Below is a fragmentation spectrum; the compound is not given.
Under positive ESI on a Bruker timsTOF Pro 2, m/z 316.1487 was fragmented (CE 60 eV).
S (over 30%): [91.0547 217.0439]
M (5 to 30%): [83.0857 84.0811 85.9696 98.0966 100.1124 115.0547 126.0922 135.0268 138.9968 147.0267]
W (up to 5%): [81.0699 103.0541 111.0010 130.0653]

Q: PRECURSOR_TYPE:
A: [M+H]+
Q: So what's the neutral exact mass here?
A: 315.1405
Q: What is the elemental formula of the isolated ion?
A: C17H22N3OS+
Q: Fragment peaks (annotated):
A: 217.0439 C11H9N2OS+; 98.0966 C6H12N+; 91.0547 C7H7+
Q: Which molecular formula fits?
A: C17H21N3OS
Q: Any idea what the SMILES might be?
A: CC1CCCN(C(=O)Nc2ncc(Cc3ccccc3)s2)C1
